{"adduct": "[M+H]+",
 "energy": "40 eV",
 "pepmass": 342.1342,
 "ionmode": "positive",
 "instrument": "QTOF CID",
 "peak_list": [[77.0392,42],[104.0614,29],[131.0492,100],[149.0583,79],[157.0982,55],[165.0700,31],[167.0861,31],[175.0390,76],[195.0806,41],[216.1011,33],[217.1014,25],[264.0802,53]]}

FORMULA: C19H19NO5
SMILES: CC1Oc2ccccc2OC1C(=O)NCCc1cccc(C(=O)O)c1
